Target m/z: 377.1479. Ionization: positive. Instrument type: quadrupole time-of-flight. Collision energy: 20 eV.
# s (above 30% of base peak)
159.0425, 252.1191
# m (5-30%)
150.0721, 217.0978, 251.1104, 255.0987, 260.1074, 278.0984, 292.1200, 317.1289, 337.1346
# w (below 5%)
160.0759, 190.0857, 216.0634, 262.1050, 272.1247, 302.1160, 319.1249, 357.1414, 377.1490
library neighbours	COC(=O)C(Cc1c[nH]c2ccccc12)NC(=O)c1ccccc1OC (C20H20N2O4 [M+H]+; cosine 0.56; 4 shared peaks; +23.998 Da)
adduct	[M+H]+
neutral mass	376.1399
candidate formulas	C20H19F3N2O2 (+2.0 ppm), C10H20F4N8OS (-2.8 ppm), C18H30ClO2PS (+3.6 ppm), C11H26Cl2N6O4 (+3.6 ppm); 114 CHNOPSFCl formulas within 10 ppm
formula	C20H19F3N2O2
smiles	CN(Cc1ccccc1C(F)(F)F)C(=O)C(=O)Nc1ccc2c(c1)CCC2
